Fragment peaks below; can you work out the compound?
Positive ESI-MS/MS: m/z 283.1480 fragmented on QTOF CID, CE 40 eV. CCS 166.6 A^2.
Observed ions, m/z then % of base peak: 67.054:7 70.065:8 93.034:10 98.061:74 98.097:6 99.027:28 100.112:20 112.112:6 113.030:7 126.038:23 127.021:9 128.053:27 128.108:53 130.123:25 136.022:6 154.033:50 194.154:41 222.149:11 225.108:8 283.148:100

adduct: [M+H]+
formula: C14H22N2O2S
smiles: CC(C)c1ncsc1C(=O)N1CC(C)(C)OCC1C
